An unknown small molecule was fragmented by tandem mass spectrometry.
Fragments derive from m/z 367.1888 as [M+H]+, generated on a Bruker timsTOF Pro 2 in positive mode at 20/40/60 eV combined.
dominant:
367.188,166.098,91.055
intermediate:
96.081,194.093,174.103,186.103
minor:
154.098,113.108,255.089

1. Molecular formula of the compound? C19H22N6O2
2. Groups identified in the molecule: amide; benzene ring; pyrazole
3. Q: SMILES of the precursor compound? O=C(Cn1nc2n(c1=O)CCCCC2)Nc1ccnn1Cc1ccccc1
